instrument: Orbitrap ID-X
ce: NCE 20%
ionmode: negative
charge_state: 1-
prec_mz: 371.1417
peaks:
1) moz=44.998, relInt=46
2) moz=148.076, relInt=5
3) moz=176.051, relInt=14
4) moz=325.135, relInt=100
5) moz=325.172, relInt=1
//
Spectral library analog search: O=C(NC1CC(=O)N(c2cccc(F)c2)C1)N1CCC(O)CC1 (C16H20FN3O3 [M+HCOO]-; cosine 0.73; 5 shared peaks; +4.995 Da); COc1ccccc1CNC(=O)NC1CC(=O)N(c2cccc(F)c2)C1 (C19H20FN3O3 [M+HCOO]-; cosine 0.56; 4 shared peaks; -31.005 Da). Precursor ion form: [M+HCOO]-. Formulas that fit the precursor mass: C19H19FN2O2 (+1.4 ppm), C12H27N2O4PS (+1.8 ppm), C14H20ClFN6 (+4.0 ppm); 23 CHNOPSFCl formulas within 5 ppm. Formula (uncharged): C19H19FN2O2. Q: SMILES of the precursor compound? O=C(CCc1ccccc1)NC1CC(=O)N(c2ccc(F)cc2)C1.
